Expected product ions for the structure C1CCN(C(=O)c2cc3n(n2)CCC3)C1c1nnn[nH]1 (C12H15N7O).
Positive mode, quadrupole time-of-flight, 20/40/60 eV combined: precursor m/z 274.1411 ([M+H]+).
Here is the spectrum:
strong (>30%): 135.0559
medium (5-30%): 77.0388 204.1138 274.1414
weak (<5%): 218.1294
CCS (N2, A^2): 160.1
